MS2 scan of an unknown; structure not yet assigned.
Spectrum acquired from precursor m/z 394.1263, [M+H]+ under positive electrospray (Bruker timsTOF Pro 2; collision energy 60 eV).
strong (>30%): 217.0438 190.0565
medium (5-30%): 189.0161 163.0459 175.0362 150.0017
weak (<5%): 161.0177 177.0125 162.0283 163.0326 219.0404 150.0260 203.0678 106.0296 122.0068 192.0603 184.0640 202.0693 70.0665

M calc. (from [M+H]+): 394.1263 - 1.0073 = 393.1190 Da
Accurate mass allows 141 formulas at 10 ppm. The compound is C18H23N3O3S2 (+2.4 ppm, 9 rings plus double bonds).
Annotated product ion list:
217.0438 C11H9N2OS+, loss of C7H15NO2S
190.0565 C10H10N2S+, loss of C8H14NO3S
177.0125 C8H5N2OS+, loss of C10H19NO2S
163.0459 C9H9NS+, loss of C9H15N2O3S
161.0177 C8H5N2S+, loss of C10H19NO3S
Fragmentation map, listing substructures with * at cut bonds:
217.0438 *C(=O)Nc1ccc2nc(C3CC3)sc2c1
190.0565 *Nc1ccc2nc(C3CC3)sc2c1
177.0125 *C(=O)Nc1ccc2nc(*)sc2c1
The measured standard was N-(2-cyclopropyl-1,3-benzothiazol-6-yl)-1-(propane-1-sulfonyl)pyrrolidine-2-carboxamide (C18H23N3O3S2), SMILES C(C)CS(=O)(=O)N1CCCC1C(=O)Nc1ccc2nc(C3CC3)sc2c1.
